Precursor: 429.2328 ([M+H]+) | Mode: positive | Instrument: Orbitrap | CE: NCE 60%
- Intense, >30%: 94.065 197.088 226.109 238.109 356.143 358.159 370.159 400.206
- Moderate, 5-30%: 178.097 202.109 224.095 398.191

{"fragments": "358.159 C17H18F2N7+, 356.143 C17H16F2N7+, 238.109 C13H12N5+", "formula": "C21H26F2N8", "class": "Organoheterocyclic compounds / Pyrazolopyridines", "smiles": "CC(C)n1ncc2cnc(Nc3cc(C4CCNC4)nc(N4CCC(F)(F)C4)n3)cc21"}
